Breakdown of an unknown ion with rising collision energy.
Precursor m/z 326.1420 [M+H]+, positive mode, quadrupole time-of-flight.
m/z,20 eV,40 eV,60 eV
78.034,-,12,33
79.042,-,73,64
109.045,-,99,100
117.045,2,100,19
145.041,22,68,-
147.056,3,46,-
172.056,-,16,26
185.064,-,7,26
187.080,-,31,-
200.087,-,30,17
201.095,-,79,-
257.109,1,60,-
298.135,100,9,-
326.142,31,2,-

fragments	257.109 C15H14FN2O+; 147.056 C8H7N2O+; 145.041 C8H5N2O+; 117.045 C7H5N2+; 109.045 C7H6F+; 78.034 C5H4N+
formula	C17H16FN5O
smiles	O=C(NCCCc1cccc(F)c1)c1cncc(-n2ccnn2)c1
name	N-[3-(3-fluorophenyl)propyl]-5-(1H-1,2,3-triazol-1-yl)pyridine-3-carboxamide
